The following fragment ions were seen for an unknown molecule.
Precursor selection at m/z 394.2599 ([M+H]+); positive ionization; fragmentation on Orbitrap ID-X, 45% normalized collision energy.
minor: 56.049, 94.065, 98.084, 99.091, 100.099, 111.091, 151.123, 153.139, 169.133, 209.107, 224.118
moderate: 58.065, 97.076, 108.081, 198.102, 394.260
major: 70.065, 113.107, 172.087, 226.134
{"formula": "C23H31N5O", "smiles": "CN1CCN(CC#CCOC2CCN(c3nc4c(cc3C#N)CCC4)CC2)CC1"}
